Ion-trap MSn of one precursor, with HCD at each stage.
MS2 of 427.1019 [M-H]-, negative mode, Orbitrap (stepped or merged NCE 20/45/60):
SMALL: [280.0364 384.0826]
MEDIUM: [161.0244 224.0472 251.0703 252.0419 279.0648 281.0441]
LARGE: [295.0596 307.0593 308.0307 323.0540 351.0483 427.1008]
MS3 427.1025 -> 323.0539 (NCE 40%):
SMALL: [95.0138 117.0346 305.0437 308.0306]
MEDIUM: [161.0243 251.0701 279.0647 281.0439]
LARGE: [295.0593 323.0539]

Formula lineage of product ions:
C22H19O9- -(C4H8O3)-> C18H11O6-
Molecular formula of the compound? C22H20O9
What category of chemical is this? 1-benzopyrans
Annotated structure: OC(C)(C)CC(O)c1ccc(O)c2c(=O)c3c(O)c4c(cc3oc12)OC1OC=CC41O
